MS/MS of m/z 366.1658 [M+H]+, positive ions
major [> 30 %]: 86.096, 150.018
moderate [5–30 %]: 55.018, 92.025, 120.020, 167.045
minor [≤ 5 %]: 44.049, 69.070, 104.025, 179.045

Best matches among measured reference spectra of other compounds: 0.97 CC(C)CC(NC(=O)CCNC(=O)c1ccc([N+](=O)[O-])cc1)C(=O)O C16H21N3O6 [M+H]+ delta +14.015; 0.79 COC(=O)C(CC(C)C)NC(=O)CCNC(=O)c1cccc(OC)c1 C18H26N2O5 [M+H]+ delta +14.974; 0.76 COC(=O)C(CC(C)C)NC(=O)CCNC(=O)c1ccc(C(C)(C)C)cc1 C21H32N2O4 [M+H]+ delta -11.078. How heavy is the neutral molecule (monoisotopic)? 365.1587. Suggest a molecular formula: C17H23N3O6. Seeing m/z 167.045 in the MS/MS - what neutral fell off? C10H17NO3. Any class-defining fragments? 86.096 = leucine/isoleucine immonium. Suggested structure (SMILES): COC(=O)C(CC(C)C)NC(=O)CCNC(=O)c1ccc([N+](=O)[O-])cc1. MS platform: Orbitrap ID-X. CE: NCE 60%.
